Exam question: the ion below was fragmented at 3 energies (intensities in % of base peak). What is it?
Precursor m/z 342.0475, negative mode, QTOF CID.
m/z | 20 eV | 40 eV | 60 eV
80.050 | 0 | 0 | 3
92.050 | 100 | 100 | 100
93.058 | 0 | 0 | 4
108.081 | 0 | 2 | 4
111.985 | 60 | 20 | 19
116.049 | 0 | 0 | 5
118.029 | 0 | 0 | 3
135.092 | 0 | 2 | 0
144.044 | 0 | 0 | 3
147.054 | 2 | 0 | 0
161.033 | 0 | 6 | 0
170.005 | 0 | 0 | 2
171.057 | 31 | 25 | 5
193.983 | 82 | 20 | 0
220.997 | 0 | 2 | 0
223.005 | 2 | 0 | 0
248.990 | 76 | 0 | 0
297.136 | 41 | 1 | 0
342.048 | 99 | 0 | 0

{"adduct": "[M-H]-", "formula": "C17H14ClN3OS", "smiles": "O=C(Cc1cccnc1)NCc1cnc(-c2ccc(Cl)cc2)s1", "name": "N-{[2-(4-chlorophenyl)-1,3-thiazol-5-yl]methyl}-2-(pyridin-3-yl)acetamide"}
